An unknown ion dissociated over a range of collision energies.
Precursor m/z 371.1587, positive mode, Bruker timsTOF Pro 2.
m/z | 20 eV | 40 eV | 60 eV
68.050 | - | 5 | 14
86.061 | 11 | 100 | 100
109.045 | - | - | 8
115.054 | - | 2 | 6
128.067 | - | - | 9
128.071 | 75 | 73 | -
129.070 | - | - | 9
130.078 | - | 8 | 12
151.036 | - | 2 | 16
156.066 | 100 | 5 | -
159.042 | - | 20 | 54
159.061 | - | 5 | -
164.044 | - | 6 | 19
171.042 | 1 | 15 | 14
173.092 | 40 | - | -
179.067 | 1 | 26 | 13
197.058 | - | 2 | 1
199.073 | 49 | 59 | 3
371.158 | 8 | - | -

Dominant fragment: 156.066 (C7H10NO3+) at low energy, 86.061 (C4H8NO+) at high energy.
ADDUCT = [M+H]+
FRAGMENTS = 199.073 C11H10F3+, 179.067 C11H9F2+, 173.092 C7H13N2O3+, 171.042 C9H6F3+, 164.044 C10H6F2+, 159.042 C8H6F3+, 156.066 C7H10NO3+, 151.036 C9H5F2+
FORMULA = C18H21F3N2O3
SMILES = c1c(C(F)(F)F)cccc1C1(NC(=O)C2CC(O)CN2C(C)=O)CCC1
NAME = (2R,4R)-1-acetyl-4-hydroxy-N-{1-[3-(trifluoromethyl)phenyl]cyclobutyl}pyrrolidine-2-carboxamide
